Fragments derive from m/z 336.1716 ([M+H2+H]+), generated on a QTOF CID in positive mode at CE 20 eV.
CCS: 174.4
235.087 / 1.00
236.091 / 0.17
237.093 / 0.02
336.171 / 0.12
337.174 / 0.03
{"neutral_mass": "333.1489", "candidate_formulas": "C17H20FN3O3 (-0.6 ppm), C12H21ClFN7O (+2.0 ppm), C15H25FNO4P (-5.6 ppm); 47 CHNOPSFCl formulas within 10 ppm", "formula": "C17H20FN3O3", "groups": "amide; lactam; benzene ring; aryl fluoride", "smiles": "CNC(=O)C1CC(=O)N(C2CN(C(=O)c3cc(F)ccc3C)C2)C1", "name": "1-[1-(5-fluoro-2-methylbenzoyl)azetidin-3-yl]-N-methyl-5-oxopyrrolidine-3-carboxamide"}
